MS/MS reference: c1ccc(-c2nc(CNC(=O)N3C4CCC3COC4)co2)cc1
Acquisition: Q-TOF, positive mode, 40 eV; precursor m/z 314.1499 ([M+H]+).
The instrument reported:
mz: 67.055 69.070 77.039 79.054 86.024 96.044 97.065 103.055 105.034 112.075 114.092 130.066 140.071 158.060 201.067 211.108
Int.: 6.2 4.6 7.4 13.3 10.6 4.4 5.4 100.0 3.4 3.4 46.6 40.2 11.6 47.5 4.0 2.8
Collision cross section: 175.2
